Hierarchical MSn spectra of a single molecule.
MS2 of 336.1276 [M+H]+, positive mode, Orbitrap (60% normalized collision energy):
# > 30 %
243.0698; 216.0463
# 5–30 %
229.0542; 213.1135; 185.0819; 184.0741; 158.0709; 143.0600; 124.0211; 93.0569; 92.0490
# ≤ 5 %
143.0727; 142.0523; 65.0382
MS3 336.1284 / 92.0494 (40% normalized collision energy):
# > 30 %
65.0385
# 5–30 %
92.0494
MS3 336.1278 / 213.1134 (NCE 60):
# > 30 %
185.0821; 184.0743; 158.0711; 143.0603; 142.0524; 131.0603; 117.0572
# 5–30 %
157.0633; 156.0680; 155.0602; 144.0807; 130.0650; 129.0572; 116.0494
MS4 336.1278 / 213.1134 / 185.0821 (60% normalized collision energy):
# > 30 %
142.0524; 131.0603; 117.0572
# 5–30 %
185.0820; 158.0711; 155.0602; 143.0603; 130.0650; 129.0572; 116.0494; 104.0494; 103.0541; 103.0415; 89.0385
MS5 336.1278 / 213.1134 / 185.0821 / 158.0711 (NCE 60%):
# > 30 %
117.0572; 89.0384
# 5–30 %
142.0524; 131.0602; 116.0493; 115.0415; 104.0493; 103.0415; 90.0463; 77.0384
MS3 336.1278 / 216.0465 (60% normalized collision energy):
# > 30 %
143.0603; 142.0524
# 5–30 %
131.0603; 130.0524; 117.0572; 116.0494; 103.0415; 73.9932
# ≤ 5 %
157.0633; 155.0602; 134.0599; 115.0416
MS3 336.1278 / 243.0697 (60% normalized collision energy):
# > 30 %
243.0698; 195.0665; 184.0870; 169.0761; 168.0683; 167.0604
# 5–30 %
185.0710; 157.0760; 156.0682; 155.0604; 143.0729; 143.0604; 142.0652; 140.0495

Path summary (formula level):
C18H18N5S+, minus C12H12N4S gives C6H6N+
C18H18N5S+, minus C6H5NS gives C12H13N4+, minus C2H4 gives C10H9N4+, minus CHN gives C9H8N3+
C18H18N5S+, minus C8H10N gives C10H8N4S+
C18H18N5S+, minus C6H7N gives C12H11N4S+
Formula	C18H17N5S
Smiles	c1cccc2c(-c3nnc(SCc4cccnc4)n3CC)c[nH]c12
